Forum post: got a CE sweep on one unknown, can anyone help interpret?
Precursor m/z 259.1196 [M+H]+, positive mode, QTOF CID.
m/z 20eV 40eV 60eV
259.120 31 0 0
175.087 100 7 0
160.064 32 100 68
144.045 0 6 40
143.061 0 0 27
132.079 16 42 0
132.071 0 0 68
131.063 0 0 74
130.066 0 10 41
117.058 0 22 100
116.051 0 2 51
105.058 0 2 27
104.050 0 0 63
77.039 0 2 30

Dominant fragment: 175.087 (C10H11N2O+) at low energy, 117.058 (C8H7N+) at high energy.
1. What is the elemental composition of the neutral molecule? C13H14N4O2
2. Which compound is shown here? 5-{[(5-methyl-1,2,4-oxadiazol-3-yl)methyl]amino}-1,2,3,4-tetrahydroisoquinolin-1-one
3. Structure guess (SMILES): Cc1nc(CNc2cccc3c2CCNC3=O)no1
